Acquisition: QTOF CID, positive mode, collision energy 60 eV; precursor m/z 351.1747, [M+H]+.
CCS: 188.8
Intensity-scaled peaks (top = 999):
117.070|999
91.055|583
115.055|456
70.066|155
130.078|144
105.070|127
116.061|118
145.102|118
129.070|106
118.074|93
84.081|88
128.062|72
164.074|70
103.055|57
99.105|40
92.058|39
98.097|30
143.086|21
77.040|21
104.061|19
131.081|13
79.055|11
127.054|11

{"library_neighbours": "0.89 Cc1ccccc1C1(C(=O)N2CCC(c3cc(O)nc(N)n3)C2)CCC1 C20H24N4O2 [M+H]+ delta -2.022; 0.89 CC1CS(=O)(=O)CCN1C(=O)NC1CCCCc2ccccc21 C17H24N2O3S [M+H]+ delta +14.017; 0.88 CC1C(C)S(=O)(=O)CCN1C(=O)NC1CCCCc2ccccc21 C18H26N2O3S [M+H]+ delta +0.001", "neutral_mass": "350.1664", "formula": "C18H26N2O3S", "diagnostic_ions": "91.055 = benzyl/tropylium", "smiles": "C(C)(NC(=O)N1CC(C)S(=O)(=O)C(C)C1)c1cccc(C2CC2)c1", "name": "N-[1-(3-cyclopropylphenyl)ethyl]-2,6-dimethyl-1,1-dioxo-1lambda6-thiomorpholine-4-carboxamide"}
